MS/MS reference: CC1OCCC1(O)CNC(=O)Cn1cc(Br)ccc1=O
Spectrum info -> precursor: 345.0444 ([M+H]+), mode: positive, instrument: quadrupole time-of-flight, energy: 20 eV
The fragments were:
97.0652 10 C6H9O+
185.9551 9 C6H5BrNO+
213.9503 100 C7H5BrNO2+
CCS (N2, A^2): 172.3
